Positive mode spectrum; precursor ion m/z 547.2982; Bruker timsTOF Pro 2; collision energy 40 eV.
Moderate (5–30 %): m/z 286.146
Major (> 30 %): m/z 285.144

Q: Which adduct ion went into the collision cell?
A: [2M+Na]+
Q: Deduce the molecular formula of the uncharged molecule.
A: C12H18N6O
Q: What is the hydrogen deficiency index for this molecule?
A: 7
